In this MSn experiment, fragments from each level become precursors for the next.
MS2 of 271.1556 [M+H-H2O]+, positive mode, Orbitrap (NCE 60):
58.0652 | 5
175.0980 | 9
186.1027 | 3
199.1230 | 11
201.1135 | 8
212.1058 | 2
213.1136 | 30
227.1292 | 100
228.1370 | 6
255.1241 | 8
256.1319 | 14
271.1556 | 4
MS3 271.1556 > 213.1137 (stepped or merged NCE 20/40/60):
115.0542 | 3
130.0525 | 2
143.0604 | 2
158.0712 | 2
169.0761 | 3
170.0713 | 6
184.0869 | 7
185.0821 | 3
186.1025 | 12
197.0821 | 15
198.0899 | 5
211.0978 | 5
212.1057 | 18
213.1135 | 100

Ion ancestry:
C15H19N4O+ -(C3H6O)-> C12H13N4+
formula: C15H20N4O2
smiles: CNCCN(C)C(=O)c1cn[nH]c1-c1ccc(OC)cc1
